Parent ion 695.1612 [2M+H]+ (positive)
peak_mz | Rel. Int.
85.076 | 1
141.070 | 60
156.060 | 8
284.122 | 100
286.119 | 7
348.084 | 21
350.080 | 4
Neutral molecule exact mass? 347.0762. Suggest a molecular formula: C16H17N3O2S2. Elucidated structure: CCCNc1nnc(S(=O)(=O)Cc2cccc3ccccc23)s1. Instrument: Bruker timsTOF Pro 2. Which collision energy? 40 eV. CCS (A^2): 245.3.
